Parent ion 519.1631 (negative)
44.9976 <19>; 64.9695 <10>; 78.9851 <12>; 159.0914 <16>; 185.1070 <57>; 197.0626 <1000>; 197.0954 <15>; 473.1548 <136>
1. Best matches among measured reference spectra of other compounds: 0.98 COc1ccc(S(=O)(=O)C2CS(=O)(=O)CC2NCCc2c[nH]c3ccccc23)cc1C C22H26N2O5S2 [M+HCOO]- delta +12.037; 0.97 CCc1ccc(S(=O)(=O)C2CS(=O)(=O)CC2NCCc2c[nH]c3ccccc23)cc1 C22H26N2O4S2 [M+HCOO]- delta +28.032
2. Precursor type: [M+HCOO]-
3. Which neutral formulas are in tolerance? C24H30N2O4S2 (+0.4 ppm), C12H29ClF2N6O9 (-0.8 ppm), C18H30Cl2F6N2O (+2.0 ppm), C32H23FO3 (+3.7 ppm), C19H26Cl2F2N8 (+4.9 ppm); 159 CHNOPSFCl formulas within 5 ppm
4. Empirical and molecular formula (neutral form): C24H30N2O4S2
5. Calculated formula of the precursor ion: C25H31N2O6S2-
6. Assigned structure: CC(C)(C)c1ccc(S(=O)(=O)C2CS(=O)(=O)CC2NCCc2c[nH]c3ccccc23)cc1
7. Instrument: Orbitrap ID-X
8. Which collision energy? NCE 20%
